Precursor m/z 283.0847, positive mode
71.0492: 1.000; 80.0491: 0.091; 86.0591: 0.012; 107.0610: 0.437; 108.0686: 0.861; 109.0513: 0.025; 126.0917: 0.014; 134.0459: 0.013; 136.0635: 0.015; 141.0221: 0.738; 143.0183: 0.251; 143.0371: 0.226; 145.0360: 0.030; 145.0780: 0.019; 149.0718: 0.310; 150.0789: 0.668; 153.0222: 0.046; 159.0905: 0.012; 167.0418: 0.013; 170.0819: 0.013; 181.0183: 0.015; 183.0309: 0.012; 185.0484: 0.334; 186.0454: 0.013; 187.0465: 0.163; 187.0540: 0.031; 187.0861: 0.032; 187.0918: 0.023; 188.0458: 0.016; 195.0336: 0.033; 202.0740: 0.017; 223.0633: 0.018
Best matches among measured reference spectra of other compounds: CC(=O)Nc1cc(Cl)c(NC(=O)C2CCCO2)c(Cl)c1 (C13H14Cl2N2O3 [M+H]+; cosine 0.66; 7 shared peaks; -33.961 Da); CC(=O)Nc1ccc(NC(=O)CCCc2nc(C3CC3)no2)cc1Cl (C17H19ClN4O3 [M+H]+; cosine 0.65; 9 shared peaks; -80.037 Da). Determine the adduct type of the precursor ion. [M+H]+. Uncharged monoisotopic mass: 282.0771. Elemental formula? C13H15ClN2O3. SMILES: CC(=O)Nc1ccc(NC(=O)C2CCCO2)cc1Cl. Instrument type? Bruker timsTOF Pro 2. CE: 40 eV. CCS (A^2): 168.0.
